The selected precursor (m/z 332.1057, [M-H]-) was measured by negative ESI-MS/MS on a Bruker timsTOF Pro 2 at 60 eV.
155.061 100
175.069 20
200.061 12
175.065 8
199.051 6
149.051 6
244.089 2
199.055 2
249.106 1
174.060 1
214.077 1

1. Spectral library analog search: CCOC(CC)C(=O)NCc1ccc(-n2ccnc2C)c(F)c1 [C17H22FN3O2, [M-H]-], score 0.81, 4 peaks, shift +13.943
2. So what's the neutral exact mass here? 333.1125
3. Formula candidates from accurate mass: C18H20ClNO3 (-0.6 ppm), C16H16FN3O4 (+1.5 ppm), C17H12FN7 (-2.5 ppm); 66 CHNOPSFCl formulas within 10 ppm
4. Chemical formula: C16H16FN3O4
5. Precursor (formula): C16H15FN3O4-
6. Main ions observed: 200.061 C11H7FN3-; 175.069 C10H8FN2-; 155.061 C10H7N2-
7. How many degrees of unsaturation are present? 10
8. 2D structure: Cc1nc2cc(F)cc(C(=O)N3CCOC(C(=O)O)C3)c2nc1C
